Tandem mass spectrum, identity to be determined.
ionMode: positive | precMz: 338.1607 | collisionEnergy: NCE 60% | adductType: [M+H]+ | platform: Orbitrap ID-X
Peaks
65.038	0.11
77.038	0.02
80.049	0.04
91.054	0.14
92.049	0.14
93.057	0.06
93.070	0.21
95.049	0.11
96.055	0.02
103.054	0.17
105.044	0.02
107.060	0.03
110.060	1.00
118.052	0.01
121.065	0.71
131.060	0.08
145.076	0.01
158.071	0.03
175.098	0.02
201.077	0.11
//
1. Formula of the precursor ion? C18H20N5O2+
2. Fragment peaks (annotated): 121.065 C8H9O+; 103.054 C8H7+; 93.070 C7H9+; 92.049 C6H6N+; 91.054 C7H7+
3. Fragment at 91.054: C7H7+
4. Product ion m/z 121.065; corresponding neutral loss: C10H11N5O
5. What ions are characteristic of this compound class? 91.054 = benzyl/tropylium
6. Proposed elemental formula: C18H19N5O2
7. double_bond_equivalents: 12
8. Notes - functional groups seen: phenol; urea; benzene ring; pyridine; pyrazole
9. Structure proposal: c1cccc(Cn2ccc(NC(=O)NCCc3ccc(O)cc3)n2)n1
